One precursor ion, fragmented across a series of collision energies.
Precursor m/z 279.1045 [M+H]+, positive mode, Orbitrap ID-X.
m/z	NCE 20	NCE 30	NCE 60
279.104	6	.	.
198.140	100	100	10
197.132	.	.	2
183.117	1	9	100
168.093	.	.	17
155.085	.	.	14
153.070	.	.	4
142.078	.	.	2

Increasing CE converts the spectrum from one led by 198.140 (C15H18+) to one led by 183.117 (C14H15+).
formula	C15H18O3S
name	Gualenic acid
smiles	Cc1cc(S(=O)(=O)O)c2c(C)ccc(C(C)C)cc1-2
